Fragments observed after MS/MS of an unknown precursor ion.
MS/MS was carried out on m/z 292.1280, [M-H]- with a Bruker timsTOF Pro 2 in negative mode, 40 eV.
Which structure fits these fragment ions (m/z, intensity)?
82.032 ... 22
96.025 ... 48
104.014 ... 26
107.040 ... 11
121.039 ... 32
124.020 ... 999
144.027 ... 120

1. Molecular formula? C12H18F3N3O2
2. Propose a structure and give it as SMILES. CC(C)=CCNC(=O)NC1CC(=O)N(CC(F)(F)F)C1
